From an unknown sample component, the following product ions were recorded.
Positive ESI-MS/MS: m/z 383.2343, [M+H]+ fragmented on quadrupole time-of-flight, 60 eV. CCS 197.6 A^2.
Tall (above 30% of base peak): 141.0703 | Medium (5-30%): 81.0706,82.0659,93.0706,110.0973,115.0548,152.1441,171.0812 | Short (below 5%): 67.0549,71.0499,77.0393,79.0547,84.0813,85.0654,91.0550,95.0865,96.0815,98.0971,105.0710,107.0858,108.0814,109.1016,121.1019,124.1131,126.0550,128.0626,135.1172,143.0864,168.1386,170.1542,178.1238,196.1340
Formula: C23H30N2O3
Smiles: COc1ccc2ccccc2c1CNC(=O)N1CCC(C2CCCCO2)CC1
